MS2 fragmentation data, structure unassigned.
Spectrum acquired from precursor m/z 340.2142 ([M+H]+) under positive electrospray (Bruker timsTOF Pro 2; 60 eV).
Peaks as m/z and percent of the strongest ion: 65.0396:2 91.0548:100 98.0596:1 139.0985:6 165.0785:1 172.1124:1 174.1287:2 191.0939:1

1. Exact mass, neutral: 339.2059
2. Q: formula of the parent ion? C19H26N5O+
3. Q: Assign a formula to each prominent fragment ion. 139.0985 C6H11N4+; 91.0548 C7H7+
4. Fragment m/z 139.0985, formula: C6H11N4+
5. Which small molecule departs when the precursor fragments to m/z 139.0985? C13H15NO
6. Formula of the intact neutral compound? C19H25N5O
7. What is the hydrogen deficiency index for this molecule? 10
8. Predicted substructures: amide, tertiary amine, benzene ring, piperidine
9. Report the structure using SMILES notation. Cc1nnc(NC(=O)C2CCCN(Cc3ccccc3)C2)n1C1CC1
